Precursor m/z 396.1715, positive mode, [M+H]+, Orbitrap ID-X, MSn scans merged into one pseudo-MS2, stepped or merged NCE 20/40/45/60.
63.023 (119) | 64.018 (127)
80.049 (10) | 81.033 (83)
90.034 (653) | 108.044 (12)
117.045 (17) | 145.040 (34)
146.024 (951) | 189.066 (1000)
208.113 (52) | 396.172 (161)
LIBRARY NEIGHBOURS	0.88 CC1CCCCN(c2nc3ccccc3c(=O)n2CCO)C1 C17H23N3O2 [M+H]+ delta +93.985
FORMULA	C22H22FN3O3
PRECURSOR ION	C22H23FN3O3+
FRAGMENTS	208.113 C12H15FNO+; 189.066 C10H9N2O2+; 146.024 C8H4NO2+; 145.040 C8H5N2O+; 90.034 C6H4N+; 81.033 C5H5O+; 63.023 C5H3+
RDBE	13
CLASS	Organooxygen compounds / Carbonyl compounds
SMILES	O=C(c1ccc(F)cc1)C1CCN(CCn2c(=O)[nH]c3ccccc3c2=O)CC1
NAME	Ketanserin
